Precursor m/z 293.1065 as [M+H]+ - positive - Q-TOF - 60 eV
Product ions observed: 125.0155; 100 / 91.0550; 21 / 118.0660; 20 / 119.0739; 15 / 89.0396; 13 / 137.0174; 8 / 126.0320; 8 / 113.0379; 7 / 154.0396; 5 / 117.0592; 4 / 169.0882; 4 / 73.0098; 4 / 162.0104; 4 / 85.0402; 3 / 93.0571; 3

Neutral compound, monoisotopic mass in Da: 292.0979. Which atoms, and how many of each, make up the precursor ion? C15H18ClN2O2+. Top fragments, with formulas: 137.0174 C8H6Cl+, 125.0155 C7H6Cl+, 119.0739 C8H9N+, 118.0660 C8H8N+, 117.0592 C8H7N+, 113.0379 C9H5+, 91.0550 C7H7+, 89.0396 C7H5+. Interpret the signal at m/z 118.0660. C8H8N+. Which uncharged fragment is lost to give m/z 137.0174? C7H12N2O2. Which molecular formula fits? C15H17ClN2O2. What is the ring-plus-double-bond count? 8. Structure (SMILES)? O=C1NC(CC2CC2)C(=O)NC1Cc1ccccc1Cl.
